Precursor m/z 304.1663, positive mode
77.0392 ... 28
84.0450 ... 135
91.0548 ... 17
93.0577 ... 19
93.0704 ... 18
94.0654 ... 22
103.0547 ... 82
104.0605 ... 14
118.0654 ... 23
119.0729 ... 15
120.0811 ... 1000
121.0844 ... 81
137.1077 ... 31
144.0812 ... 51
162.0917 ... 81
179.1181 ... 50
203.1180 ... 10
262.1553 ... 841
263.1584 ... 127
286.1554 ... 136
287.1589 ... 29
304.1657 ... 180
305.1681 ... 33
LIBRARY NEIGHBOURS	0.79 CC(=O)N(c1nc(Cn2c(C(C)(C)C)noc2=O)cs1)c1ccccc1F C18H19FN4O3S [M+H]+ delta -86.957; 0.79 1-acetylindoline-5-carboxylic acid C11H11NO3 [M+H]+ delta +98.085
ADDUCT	[M+H]+
NEUTRAL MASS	303.1583
FORMULA	C16H21N3O3
FRAGMENTS	286.1554 C16H20N3O2+; 262.1553 C14H20N3O2+; 120.0811 C8H10N+
NAME	N-[2-(4-acetamidophenyl)ethyl]-2-(5-oxopyrrolidin-2-yl)acetamide
SMILES	CC(=O)Nc1ccc(CCNC(=O)CC2CCC(=O)N2)cc1
INSTRUMENT	Bruker timsTOF Pro 2
COLLISION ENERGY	20/40/60 eV combined
CCS	164.7
